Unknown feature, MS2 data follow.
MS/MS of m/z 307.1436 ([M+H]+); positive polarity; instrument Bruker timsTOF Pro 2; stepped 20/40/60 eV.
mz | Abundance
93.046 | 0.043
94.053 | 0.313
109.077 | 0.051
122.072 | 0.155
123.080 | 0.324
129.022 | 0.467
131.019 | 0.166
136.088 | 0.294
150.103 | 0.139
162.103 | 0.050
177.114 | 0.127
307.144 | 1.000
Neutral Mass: 306.1360
Precursor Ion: C14H20ClN6+
Fragments: 177.114 C9H13N4+, 162.103 C9H12N3+, 150.103 C8H12N3+, 136.088 C7H10N3+, 129.022 C5H6ClN2+, 123.080 C6H9N3+, 122.072 C6H8N3+, 94.053 C5H6N2+
Formula: C14H19ClN6
Rdbe: 8
Groups: tertiary amine, aniline nitrogen, piperazine, pyrazole, pyrimidine, aryl chloride
Smiles: Cc1nccc(N2CCN(Cc3c(Cl)cnn3C)CC2)n1
